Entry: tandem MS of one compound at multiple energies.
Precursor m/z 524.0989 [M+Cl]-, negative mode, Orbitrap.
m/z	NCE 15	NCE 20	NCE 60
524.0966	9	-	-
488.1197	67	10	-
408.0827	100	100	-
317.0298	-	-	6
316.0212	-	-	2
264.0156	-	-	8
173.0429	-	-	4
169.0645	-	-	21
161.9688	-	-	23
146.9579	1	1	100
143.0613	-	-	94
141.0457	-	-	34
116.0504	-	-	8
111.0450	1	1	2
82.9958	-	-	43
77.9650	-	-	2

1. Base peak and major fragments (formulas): 488.1197 C25H22N5O2S2-, 169.0645 C10H7N3-, 161.9688 C4H4NO2S2-, 146.9579 C4H3O2S2-, 143.0613 C9H7N2-, 141.0457 C9H5N2-, 82.9958 C4H3S-
2. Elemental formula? C25H23N5O2S2
3. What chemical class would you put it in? 1,4-benzodiazepines
4. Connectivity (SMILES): O=S(=O)(c1cccs1)N1Cc2cc(C#N)ccc2N(Cc2cnc[nH]2)CC1Cc1ccccc1
